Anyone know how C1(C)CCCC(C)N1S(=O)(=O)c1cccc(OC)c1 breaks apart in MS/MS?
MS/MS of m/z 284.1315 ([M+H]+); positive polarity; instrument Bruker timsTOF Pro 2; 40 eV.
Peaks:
• 77.039:45 "C6H5+"
• 79.054:6 "C6H7+"
• 84.081:11 "C5H10N+"
• 92.026:18 "C6H4O+"
• 94.042:2 "C6H6O+"
• 97.101:2 "C7H13+"
• 98.097:70 "C6H12N+"
• 107.049:100 "C7H7O+"
• 109.064:6 "C7H9O+"
• 112.112:11 "C7H14N+"
• 171.011:7 "C7H7O3S+"
Ion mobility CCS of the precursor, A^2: 158.7
